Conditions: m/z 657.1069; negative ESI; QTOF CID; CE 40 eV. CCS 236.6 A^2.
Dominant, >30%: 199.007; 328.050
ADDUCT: [2M-H]-
FORMULA: C13H15NO7S
FRAGMENTS: 328.050 C13H14NO7S-; 199.007 C8H7O4S-
RDBE: 7
GROUPS: carboxylic acid, alcohol, sulfonamide, benzene ring, pyrrolidine
NAME: 1-(2,3-dihydro-1,4-benzodioxine-6-sulfonyl)-4-hydroxypyrrolidine-2-carboxylic acid
SMILES: c1(S(=O)(=O)N2CC(O)CC2C(=O)O)ccc2c(c1)OCCO2
